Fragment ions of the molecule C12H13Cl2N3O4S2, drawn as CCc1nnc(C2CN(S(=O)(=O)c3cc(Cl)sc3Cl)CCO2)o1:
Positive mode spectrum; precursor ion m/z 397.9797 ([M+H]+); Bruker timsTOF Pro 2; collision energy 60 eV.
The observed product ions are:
# Product m/z|Height
83.0610|118
84.0445|668
99.0557|484
106.9454|999
115.9487|81
125.0713|119
128.0581|78
138.9174|134
150.0665|109
150.9175|849
152.0823|375
166.9126|309
214.8798|87
CCS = 180.0
